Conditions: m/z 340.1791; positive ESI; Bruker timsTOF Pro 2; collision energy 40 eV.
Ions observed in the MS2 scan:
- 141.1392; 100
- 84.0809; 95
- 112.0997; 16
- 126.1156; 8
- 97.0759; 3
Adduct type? [M+H]+. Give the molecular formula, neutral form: C17H26ClN3O2. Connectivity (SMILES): CCN1CCN(C(C)C(=O)Nc2cc(C)c(Cl)cc2OC)CC1. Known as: N-(4-chloro-2-methoxy-5-methylphenyl)-2-(4-ethylpiperazin-1-yl)propanamide.
